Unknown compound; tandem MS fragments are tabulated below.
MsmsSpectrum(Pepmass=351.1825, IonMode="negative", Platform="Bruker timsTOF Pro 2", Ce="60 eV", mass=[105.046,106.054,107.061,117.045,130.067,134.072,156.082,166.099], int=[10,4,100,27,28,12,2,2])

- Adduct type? [M-H]-
- State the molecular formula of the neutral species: C20H24N4O2
- Contained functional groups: amide; methoxy; benzene ring; indole; pyrrolidine; imidazole
- Structure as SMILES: C1C(OC)CN(C(=O)CCc2c[nH]c3c(C)cccc23)C1c1ncc[nH]1
